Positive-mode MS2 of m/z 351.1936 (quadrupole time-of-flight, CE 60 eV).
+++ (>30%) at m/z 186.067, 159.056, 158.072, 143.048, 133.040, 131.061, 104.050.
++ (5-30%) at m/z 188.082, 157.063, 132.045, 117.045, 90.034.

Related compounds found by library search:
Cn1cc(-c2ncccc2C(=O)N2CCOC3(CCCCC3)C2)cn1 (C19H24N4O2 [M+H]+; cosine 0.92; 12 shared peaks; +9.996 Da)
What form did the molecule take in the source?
[M+H]+
Identify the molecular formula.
C19H22N6O
What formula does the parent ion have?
C19H23N6O+
Annotate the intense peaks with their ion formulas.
159.056 C9H7N2O+, 158.072 C9H8N3+, 133.040 C7H5N2O+, 131.061 C8H7N2+, 104.050 C7H6N+
Proposed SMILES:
Cn1cc(-c2ncccc2C(=O)N2CCC(c3ccnn3C)CC2)cn1
